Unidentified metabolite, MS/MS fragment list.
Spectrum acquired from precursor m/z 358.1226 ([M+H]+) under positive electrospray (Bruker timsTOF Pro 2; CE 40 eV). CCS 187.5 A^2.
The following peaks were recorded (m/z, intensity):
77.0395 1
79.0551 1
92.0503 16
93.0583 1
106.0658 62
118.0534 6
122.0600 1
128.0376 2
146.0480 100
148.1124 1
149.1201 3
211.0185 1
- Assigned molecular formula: C18H19N3O3S
- Detected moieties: aniline nitrogen, sulfonamide, benzene ring
- Structural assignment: CCCCc1ccc(NS(=O)(=O)c2ccc3[nH]c(=O)cnc3c2)cc1
